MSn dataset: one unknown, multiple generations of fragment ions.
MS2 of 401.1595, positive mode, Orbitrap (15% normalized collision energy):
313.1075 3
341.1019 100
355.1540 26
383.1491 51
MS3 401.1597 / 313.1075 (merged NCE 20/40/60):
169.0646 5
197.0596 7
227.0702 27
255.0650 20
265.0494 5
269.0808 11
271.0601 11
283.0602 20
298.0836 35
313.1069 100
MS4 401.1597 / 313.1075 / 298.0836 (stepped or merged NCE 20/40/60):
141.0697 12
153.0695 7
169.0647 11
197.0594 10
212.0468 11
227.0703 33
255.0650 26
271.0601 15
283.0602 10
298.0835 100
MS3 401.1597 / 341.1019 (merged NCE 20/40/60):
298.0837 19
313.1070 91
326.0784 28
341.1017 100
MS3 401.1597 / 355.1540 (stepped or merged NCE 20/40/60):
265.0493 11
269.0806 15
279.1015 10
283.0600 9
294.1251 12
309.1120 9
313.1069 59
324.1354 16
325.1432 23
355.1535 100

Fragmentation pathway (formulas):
C22H25O7+, minus C4H8O2 gives C18H17O5+, minus CH3 gives C17H14O5+
C22H25O7+, minus C3H8O gives C19H17O6+
C22H25O7+, minus CH2O2 gives C21H23O5+
By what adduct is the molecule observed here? [M+H]+. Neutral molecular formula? C22H24O7. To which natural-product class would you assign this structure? Shikimates and Phenylpropanoids; Lignans. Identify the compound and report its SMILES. COC1=C(OC)C(=O)C23C(=C1)CC(C)C2(C)C(O)c1cc2c(c(OC)c13)OCO2. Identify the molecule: Heteroclitin G. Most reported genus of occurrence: Kadsura.
